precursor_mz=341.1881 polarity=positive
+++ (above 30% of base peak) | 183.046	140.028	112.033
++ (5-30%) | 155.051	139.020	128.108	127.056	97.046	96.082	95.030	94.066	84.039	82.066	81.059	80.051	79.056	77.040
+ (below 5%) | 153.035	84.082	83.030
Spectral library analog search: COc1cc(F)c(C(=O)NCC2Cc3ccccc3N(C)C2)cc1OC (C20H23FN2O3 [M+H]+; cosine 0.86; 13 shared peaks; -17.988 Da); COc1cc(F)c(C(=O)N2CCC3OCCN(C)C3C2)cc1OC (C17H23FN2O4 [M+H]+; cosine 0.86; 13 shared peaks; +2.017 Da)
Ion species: [M+H]+
Neutral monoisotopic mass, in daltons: 340.1798
What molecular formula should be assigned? C17H25FN2O4
Functional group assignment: amide, methoxy, tertiary amine, benzene ring, pyrrolidine, aryl fluoride
Structure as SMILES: C(=O)(c1cc(OC)c(OC)cc1F)N(C)CC1CC(OC)CN1C
Instrument: Bruker timsTOF Pro 2
Energy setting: 60 eV
